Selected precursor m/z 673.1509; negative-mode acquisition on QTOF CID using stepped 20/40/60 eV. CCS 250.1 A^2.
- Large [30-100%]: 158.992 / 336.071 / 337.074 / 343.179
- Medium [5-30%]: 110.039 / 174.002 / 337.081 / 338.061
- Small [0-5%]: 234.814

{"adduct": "[2M-H]-", "formula": "C16H16FNO4S", "smiles": "O=C(O)C(CCc1ccccc1)NS(=O)(=O)c1cccc(F)c1"}
